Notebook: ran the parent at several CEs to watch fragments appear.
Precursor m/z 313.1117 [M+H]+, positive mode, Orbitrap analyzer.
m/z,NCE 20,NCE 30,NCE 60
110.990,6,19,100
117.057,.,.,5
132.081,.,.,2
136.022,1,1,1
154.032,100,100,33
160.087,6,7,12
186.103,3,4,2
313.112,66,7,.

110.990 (C5H3OS+) becomes the base peak at high energy, while 154.032 (C7H8NOS+) holds that role at low energy.
- Identify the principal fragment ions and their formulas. 160.087 C9H10N3+; 154.032 C7H8NOS+; 110.990 C5H3OS+
- What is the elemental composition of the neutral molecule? C16H16N4OS
- Compound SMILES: Cc1cc(-c2cccnc2)nn1CCNC(=O)c1ccsc1
